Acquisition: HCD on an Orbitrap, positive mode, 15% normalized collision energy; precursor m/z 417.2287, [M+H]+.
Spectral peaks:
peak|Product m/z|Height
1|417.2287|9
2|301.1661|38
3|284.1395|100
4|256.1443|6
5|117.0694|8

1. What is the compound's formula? C25H28N4O2
2. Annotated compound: 2-[4-(AZEPAN-1-YL)-1-OXO-1,2-DIHYDROPHTHALAZIN-2-YL]-N-(2,3-DIHYDRO-1H-INDEN-1-YL)ACETAMIDE
3. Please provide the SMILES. O=C(Cn1nc(N2CCCCCC2)c2ccccc2c1=O)NC1CCc2ccccc21
